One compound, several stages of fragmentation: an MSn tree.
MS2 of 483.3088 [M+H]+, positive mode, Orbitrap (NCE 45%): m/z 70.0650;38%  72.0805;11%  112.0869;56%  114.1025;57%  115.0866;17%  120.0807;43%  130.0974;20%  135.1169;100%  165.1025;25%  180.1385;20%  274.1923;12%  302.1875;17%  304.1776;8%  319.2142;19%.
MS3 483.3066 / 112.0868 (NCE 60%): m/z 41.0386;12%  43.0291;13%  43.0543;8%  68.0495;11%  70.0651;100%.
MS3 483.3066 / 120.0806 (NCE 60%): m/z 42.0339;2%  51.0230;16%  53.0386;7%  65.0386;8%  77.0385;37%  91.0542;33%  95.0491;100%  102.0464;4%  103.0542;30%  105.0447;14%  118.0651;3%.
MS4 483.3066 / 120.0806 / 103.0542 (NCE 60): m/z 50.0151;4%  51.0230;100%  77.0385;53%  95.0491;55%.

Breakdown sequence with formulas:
C26H39N6O3+, minus C21H29N3O3 gives C5H10N3+
C26H39N6O3+, minus C18H29N5O3 gives C8H10N+, minus H3N gives C8H7+
Q: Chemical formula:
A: C26H38N6O3
Q: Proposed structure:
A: NC(=O)C(Cc1ccccc1)NC(=O)C(CCCN=C(N)N)NC(=O)C12CC3CC(CC(C3)C1)C2
